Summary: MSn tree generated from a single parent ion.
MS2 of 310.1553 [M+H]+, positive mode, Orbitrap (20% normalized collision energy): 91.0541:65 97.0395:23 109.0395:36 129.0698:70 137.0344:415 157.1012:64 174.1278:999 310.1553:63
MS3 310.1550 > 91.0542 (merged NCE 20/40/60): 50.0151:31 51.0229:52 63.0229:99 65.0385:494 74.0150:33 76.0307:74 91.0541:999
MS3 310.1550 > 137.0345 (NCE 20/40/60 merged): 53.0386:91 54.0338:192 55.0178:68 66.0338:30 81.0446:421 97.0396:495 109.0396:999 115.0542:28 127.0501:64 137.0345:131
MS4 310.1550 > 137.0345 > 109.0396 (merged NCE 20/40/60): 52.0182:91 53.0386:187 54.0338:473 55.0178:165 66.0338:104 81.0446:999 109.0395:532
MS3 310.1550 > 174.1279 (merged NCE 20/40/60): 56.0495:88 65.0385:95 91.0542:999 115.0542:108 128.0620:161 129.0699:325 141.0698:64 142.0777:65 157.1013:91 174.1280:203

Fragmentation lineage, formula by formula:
C18H20N3O2+ -(C11H13N3O2)-> C7H7+
C18H20N3O2+ -(C12H15N)-> C6H5N2O2+ -(CO)-> C5H5N2O+
C18H20N3O2+ -(C6H4N2O2)-> C12H16N+
{"formula": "C18H19N3O2", "smiles": "c1ccccc1C1CC2(C1)CN(C(=O)Cn1ncccc1=O)C2"}
